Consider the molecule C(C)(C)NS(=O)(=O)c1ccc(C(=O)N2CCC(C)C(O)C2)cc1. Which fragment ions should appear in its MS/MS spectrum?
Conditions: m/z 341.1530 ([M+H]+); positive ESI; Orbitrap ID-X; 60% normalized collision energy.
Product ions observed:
63.985[16] H2NOS+
65.038[12] C5H5+
92.049[18] C6H6N+
95.049[21] C6H7O+
105.033[88] C7H5O+
111.044[8] C6H7O2+
120.044[85] C7H6NO+
121.028[73]
121.039[11]
162.091[100] C10H12NO+
184.006[32] C7H6NO3S+
226.053[20] C10H12NO3S+
